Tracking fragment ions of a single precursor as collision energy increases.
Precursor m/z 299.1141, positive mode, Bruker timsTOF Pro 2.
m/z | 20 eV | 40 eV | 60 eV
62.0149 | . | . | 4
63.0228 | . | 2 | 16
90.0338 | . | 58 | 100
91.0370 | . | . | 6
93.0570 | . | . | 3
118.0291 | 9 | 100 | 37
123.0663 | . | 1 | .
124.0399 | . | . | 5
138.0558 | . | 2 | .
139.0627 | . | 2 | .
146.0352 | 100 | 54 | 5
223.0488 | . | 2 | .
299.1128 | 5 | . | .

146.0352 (C7H4N3O+) rules the low-energy spectrum, and 90.0338 (C6H4N+) rules the high-energy one.
{"adduct": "[M+H]+", "fragments": "146.0352 C7H4N3O+; 118.0291 C7H4NO+; 90.0338 C6H4N+", "formula": "C15H14N4O3", "smiles": "COc1ccc(NC(=O)c2ccc3[nH]nnc3c2)c(OC)c1", "name": "N-(2,4-dimethoxyphenyl)-1H-1,2,3-benzotriazole-5-carboxamide"}
